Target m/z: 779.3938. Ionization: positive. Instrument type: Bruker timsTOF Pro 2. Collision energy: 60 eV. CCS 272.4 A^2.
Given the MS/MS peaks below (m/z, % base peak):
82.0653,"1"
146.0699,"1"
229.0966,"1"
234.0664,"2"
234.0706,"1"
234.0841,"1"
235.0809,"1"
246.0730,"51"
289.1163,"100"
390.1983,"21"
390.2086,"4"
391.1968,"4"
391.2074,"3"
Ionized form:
[2M+H]+
Formula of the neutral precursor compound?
C18H26F3N3O3
Detected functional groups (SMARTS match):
amide, tertiary amine, furan, trifluoromethyl
Propose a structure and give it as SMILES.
CCN(CC)C(=O)CN1CCCN(C(=O)c2cc(C)oc2C(F)(F)F)CC1
